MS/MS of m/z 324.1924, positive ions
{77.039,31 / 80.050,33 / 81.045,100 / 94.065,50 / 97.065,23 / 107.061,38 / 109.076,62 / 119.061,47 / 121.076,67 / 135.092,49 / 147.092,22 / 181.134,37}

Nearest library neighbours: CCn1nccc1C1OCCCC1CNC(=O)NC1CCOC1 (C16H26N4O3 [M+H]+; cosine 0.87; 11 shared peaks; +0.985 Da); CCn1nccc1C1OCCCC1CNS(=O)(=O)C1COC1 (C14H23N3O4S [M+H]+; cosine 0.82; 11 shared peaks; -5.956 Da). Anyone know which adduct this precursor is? [M+H]+. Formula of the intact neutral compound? C16H25N3O4. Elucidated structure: CCn1nccc1C1OCCCC1CNC(=O)C1(CO)COC1. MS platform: Bruker timsTOF Pro 2. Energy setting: 60 eV. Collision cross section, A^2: 172.5.
